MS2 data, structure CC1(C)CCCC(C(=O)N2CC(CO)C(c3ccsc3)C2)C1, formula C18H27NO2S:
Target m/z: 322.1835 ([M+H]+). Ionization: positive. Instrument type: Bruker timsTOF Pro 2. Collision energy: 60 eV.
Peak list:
MZ         norm. int. assignment
69.0704    31         C5H9+
91.0545    11         C7H7+
97.0112    100        C5H5S+
103.0547   14         C8H7+
109.1022   11         C8H13+
111.0265   14         C6H7S+
115.0552   40
123.0268   36         C7H7S+
134.0193   26         C8H6S+
137.0428   39         C8H9S+
149.0426   12         C9H9S+
166.0702   10         C9H12NS+
